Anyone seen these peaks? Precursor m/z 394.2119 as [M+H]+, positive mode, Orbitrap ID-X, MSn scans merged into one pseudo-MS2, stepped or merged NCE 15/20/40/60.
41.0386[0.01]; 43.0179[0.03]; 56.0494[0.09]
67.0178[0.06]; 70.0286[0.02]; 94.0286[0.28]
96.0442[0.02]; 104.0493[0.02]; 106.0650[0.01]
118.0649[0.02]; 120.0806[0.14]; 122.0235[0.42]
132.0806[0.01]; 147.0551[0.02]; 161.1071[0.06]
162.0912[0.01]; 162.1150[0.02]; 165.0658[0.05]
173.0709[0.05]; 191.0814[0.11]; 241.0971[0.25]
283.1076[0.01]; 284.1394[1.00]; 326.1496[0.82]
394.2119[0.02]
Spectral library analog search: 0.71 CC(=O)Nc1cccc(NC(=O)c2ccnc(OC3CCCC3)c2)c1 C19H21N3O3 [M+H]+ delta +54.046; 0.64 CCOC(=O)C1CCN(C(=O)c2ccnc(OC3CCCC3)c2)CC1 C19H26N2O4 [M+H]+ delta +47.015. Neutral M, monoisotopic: 393.2052. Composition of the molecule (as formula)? C23H27N3O3. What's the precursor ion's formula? C23H28N3O3+. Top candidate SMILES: CC(=O)c1ccc(N2CCN(C(=O)c3ccnc(OC4CCCC4)c3)CC2)cc1.
